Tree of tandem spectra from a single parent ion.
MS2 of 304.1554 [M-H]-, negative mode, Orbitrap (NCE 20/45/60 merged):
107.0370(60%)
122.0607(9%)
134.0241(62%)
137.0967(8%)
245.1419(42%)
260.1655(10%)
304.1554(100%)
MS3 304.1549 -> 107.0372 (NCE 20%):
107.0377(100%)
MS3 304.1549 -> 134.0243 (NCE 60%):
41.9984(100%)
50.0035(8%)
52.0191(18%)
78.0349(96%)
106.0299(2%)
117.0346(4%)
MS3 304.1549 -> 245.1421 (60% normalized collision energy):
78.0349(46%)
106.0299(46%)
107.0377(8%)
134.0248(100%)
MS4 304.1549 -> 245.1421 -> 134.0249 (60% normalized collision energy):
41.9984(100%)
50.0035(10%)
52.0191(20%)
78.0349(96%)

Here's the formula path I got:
C17H22NO4- -(C11H17O3)-> C6H5NO-
C17H22NO4- -(C10H18O2)-> C7H4NO2-
C17H22NO4- -(C2H3O2)-> C15H19NO2- -(C8H15)-> C7H4NO2-
- Composition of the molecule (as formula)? C17H23NO4
- Best-matching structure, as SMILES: COc1ccc(NC(=O)C2CCC(C)(C(=O)O)C2(C)C)cc1
- What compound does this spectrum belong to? 3-[(4-Methoxyanilino)carbonyl]-1,2,2-trimethylcyclopentanecarboxylic acid
